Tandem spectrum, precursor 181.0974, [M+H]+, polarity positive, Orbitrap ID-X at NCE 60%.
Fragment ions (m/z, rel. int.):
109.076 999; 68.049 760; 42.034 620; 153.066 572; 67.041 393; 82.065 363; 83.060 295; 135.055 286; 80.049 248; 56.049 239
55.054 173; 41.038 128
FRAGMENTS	153.066 C7H9N2O2+; 135.055 C7H7N2O+; 109.076 C6H9N2+; 83.060 C4H7N2+; 55.054 C4H7+; 41.038 C3H5+
NEUTRAL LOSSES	C2H4 (ethylene) to 153.066
FORMULA	C9H12N2O2
GROUPS	carboxylic acid, pyrazole
SMILES	Cn1ncc(C(=O)O)c1C1CCC1
